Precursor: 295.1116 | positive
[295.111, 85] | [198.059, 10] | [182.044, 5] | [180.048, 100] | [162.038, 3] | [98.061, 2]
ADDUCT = [M+H]+
FORMULA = C14H18N2O3S
SMILES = O=C1CC(COC(=O)c2scnc2C2CCCC2)CN1
INSTRUMENT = Bruker timsTOF Pro 2
COLLISION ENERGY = 20 eV
CCS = 165.5
